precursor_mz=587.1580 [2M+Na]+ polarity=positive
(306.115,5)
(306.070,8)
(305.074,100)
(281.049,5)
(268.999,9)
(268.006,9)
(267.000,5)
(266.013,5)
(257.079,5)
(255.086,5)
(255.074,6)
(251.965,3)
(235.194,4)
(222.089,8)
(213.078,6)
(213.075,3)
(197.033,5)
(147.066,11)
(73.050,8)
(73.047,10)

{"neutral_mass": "282.0850", "formula": "C10H16F2N2O3S", "fragments": "73.047 C4H6F+", "rdbe": "3", "smiles": "C(CN1CCCS1(=O)=O)NC(=O)C1C(C)C1(F)F", "instrument": "Bruker timsTOF Pro 2", "collision_energy": "60 eV", "ccs": "221.8"}
